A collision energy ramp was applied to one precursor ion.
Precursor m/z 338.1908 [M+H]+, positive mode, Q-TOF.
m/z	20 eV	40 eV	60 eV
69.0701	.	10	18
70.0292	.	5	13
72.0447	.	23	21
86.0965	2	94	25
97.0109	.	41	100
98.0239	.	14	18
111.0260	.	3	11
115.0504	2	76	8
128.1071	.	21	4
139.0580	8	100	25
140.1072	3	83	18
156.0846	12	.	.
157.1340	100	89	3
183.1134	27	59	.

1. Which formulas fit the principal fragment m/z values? 183.1134 C9H15N2O2+, 157.1340 C8H17N2O+, 156.0846 C8H14NS+, 140.1072 C8H14NO+, 139.0580 C8H11S+, 128.1071 C7H14NO+, 115.0504 C4H7N2O2+, 111.0260 C6H7S+
2. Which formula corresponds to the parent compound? C17H27N3O2S
3. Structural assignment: CC(C)(CNC(=O)NCCC(=O)NC1CCCC1)c1cccs1
